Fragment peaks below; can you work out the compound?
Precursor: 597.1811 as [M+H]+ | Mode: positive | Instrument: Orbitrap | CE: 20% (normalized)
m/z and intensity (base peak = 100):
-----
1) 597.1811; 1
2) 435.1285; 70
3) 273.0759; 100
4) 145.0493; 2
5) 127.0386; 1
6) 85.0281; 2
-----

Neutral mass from [M+H]+: 597.1811 - 1.0073 = 596.1738 Da.
We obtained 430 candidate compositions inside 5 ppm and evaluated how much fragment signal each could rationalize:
C21H25FN10O10 -0.2 ppm, 100%
C28H31ClF2N2O8 +0.2 ppm, 100%
C25H28N10O4S2 +0.3 ppm, 100%
C27H32O15 -0.5 ppm, 100%
Rather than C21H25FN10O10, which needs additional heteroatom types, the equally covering C27H32O15 is selected (-0.5 ppm, RDBE 12).
Fragment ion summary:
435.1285 C21H23O10+, loss of an anhydrohexose (C6H10O5)
273.0759 C15H13O5+, loss of C12H20O10
Product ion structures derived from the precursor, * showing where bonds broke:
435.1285 *OCC1OC(Oc2cc(OC)cc3cc(O)c4c(=O)cc(C)oc4c23)C(O)C(O)C1O
273.0759 *Oc1cc(OC)cc2cc(O)c3c(=O)cc(C)oc3c12
Answer: Isorubrofusarin-6-O-|A-gentiobioside; C27H32O15; COc1cc(OC2OC(COC3OC(CO)C(O)C(O)C3O)C(O)C(O)C2O)c2c(c1)cc(O)c1c(=O)cc(C)oc12
What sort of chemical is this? Organoheterocyclic compounds / Naphthopyrans
Name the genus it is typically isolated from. Senna
